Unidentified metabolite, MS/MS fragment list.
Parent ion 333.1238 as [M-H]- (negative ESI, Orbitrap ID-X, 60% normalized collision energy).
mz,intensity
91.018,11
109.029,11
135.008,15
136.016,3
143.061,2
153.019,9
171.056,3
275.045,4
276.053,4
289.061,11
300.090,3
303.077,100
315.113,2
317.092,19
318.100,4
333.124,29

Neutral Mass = 334.1317
Fragments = 318.100 C19H14N2O3-, 317.092 C19H13N2O3-, 303.077 C18H11N2O3-, 289.061 C17H9N2O3-, 276.053 C16H8N2O3-, 275.045 C16H7N2O3-
Neutral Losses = CH3 (a methyl radical) to 318.100
Formula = C20H18N2O3
Groups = phenol, benzene ring, imidazole
Smiles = CC(C)c1oc2cc(O)ccc2c(=O)c1-c1nc2ccccc2n1C
